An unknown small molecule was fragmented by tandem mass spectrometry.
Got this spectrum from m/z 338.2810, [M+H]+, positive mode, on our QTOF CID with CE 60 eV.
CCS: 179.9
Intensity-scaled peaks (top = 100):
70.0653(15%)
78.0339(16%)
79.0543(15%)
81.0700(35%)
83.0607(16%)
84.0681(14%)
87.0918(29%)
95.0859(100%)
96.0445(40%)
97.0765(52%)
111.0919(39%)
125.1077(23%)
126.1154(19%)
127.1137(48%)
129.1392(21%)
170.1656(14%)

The [M+H]+ assignment implies a neutral mass of 338.2810 - 1.0073 = 337.2737 Da.
Mass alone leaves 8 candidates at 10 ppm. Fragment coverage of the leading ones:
C12H35N9S +0.3 ppm, 23%
C19H35N3O2 +2.4 ppm, 90%
C24H35N -9.6 ppm, 36%
The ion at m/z 97.0765 discriminates the candidates: C19H35N3O2 gives C5H9N2+, while C24H35N offers no subformula.
Note: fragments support C19H35N3O2 best. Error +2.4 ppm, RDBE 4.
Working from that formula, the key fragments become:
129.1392 C7H17N2+, loss of C12H19NO2
127.1137 C8H15O+, loss of C11H21N3O
125.1077 C7H13N2+, loss of C12H23NO2
111.0919 C6H11N2+, loss of C13H25NO2
97.0765 C5H9N2+, loss of C14H27NO2
96.0445 C5H6NO+, loss of C14H30N2O
95.0859 C7H11+, loss of C12H25N3O2
87.0918 C4H11N2+, loss of C15H25NO2
81.0700 C6H9+, loss of C13H27N3O2
Each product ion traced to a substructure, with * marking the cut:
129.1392 *N1CCN(C(C)C)CC1
127.1137 *C(=O)CC1(*)CCCCC1
125.1077 *N1CCN(C(C)C)CC1
96.0445 *C(=O)N1CCC(*)C1
Top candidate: 2-(1-hydroxycyclohexyl)-1-{3-[4-(propan-2-yl)piperazin-1-yl]pyrrolidin-1-yl}ethan-1-one, C19H35N3O2, SMILES CC(C)N1CCN(C2CCN(C(=O)CC3(O)CCCCC3)C2)CC1
